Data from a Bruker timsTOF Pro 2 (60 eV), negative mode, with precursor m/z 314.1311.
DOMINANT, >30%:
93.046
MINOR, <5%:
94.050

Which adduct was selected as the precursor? [M-H]-
Candidate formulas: C8H20F2N7O2P (-0.1 ppm), C17H18FN3O2 (+0.2 ppm), C18H22NO2P (-1.4 ppm); 34 CHNOPSFCl formulas within 10 ppm
Molecular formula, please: C17H18FN3O2
Peak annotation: 93.046 C5H5N2-
Molecular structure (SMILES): O=C(NCC1CCOC1c1ccc(F)cc1)Nc1ccncc1
